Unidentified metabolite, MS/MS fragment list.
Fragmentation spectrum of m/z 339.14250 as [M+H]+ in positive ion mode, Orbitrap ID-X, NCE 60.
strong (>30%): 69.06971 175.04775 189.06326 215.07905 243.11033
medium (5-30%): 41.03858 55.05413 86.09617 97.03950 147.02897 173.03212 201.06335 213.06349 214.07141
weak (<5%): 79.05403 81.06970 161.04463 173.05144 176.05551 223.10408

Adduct [M+H]+ -> M = 339.14250 - 1.0073 = 338.1352 Da
Mass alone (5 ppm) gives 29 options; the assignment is C16H17F3N4O, error -0.7 ppm, RDBE 9.
Fragment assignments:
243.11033 C12H14F3N2+, loss of C4H4N2O
215.07905 C10H10F3N2+, loss of C6H8N2O
189.06326 C8H8F3N2+, loss of C8H10N2O
175.04775 C7H6F3N2+, loss of C9H12N2O
69.06971 C5H9+, loss of C11H9F3N4O
Annotation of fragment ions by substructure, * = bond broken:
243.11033 *CC1CCN(c2ccnc(C(F)(F)F)c2)CC1
215.07905 *CCN(CC*)c1ccnc(C(F)(F)F)c1
Structure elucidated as FC(F)(F)c1cc(N2CCC(COc3cnccn3)CC2)ccn1; its formula is C16H17F3N4O.
